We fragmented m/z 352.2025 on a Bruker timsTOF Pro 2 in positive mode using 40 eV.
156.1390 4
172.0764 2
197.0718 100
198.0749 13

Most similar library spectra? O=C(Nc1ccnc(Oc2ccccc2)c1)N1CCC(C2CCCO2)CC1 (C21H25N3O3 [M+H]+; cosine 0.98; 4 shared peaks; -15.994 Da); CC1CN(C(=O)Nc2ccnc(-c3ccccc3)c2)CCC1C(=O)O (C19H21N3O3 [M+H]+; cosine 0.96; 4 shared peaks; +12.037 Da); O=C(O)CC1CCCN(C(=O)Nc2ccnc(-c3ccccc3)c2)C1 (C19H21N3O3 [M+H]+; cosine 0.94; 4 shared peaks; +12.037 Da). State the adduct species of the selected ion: [M+H]+. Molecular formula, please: C21H25N3O2. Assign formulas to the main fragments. 197.0718 C12H9N2O+; 156.1390 C9H18NO+. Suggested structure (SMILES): O=C(Nc1ccnc(-c2ccccc2)c1)N1CCCC2(CCOCC2)C1. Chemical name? N-(2-phenylpyridin-4-yl)-9-oxa-2-azaspiro[5.5]undecane-2-carboxamide.
